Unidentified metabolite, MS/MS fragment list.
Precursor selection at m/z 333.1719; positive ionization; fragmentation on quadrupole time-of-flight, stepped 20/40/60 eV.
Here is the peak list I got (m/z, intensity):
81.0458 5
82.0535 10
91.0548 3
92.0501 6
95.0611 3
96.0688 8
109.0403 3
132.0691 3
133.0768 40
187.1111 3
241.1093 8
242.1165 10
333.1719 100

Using [M+H]+, the arithmetic 333.1719 - 1.0073 gives 332.1646 Da for M.
Only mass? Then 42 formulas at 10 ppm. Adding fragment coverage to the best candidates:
C17H21FN4O2 -0.7 ppm, 100%
C20H20N4O +2.7 ppm, 100%
C10H18F2N10O +3.9 ppm, 100%
C15H20F4N4 +6.7 ppm, 97%
C17H24N4OS -7.4 ppm, 100%
Tie-break: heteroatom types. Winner C20H20N4O (+2.7 ppm, RDBE 13); runner-up C17H21FN4O2 needs more element kinds.
Interpreting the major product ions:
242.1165 C13H14N4O+, loss of C7H7
241.1093 C13H13N4O+, loss of toluene (C7H8)
133.0768 C8H9N2+, loss of C12H12N2O
92.0501 C6H6N+, loss of C14H15N3O
82.0535 C4H6N2+, loss of C16H15N2O
Fragment-to-structure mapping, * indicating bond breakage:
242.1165 *N1CCN(C(=O)c2cncn2C)c2ccccc21
241.1093 *N1CCN(C(=O)c2cncn2C)c2ccccc21
133.0768 *N1CCN(*)c2ccccc21
82.0535 *c1cncn1C
Matched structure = 1-benzyl-4-(1-methyl-1H-imidazole-5-carbonyl)-1,2,3,4-tetrahydroquinoxaline, C20H20N4O, c12ccccc1N(Cc1ccccc1)CCN2C(=O)c1cncn1C
